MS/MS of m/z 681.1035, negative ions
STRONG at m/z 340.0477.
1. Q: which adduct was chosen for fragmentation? [2M-H]-
2. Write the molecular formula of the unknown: C12H14F3NO5S
3. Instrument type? Bruker timsTOF Pro 2
4. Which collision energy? 20 eV
5. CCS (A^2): 227.2
